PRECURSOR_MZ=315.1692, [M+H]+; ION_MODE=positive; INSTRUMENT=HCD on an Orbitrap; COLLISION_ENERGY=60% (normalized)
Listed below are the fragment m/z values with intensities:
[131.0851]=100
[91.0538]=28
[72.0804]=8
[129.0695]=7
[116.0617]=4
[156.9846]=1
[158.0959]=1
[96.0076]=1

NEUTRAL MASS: 314.1630
PRECURSOR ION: C18H23N2O3+
FRAGMENTS: 131.0851 C10H11+, 129.0695 C10H9+, 116.0617 C9H8+, 91.0538 C7H7+, 72.0804 C4H10N+
DIAGNOSTIC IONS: 91.0538 = benzyl/tropylium
FORMULA: C18H22N2O3
RDBE: 9
GROUPS: carboxylic acid; tertiary amine; benzene ring
SMILES: c1ccc2c(c1)CCC(N(CCC)Cc1nc(C(=O)O)co1)C2
